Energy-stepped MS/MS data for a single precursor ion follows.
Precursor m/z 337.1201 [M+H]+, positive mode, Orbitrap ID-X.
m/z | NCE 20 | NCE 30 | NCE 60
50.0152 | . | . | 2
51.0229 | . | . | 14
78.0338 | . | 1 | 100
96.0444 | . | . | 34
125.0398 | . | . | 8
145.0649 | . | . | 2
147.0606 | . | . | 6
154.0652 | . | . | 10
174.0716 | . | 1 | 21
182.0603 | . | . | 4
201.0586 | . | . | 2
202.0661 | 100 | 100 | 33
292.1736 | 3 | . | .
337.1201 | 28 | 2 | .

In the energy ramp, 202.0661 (C12H9FNO+) starts as the base peak and 78.0338 (C5H4N+) ends as it.
FRAGMENTS	202.0661 C12H9FNO+, 174.0716 C11H9FN+, 96.0444 C5H6NO+, 78.0338 C5H4N+
FORMULA	C17H13FN6O
SMILES	Fc1cc(CNc2ncnc3[nH]ncc23)ccc1Oc1cccnc1
